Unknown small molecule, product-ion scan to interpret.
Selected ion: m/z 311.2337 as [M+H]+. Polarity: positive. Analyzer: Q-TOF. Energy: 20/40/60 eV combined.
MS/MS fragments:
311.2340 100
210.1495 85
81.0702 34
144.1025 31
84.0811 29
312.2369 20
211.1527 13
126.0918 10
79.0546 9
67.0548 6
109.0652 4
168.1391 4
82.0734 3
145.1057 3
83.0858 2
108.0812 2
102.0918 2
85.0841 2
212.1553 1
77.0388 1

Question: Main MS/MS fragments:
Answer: 210.1495 C12H20NO2+, 144.1025 C7H14NO2+, 81.0702 C6H9+
Question: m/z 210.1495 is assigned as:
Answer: C12H20NO2+
Question: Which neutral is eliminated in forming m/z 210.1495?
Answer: C5H11NO
Question: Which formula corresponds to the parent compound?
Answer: C17H30N2O3
Question: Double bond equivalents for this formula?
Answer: 4
Question: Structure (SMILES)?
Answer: COC1CCN(C2CCCC2NC(=O)C2CCC(O)CC2)C1
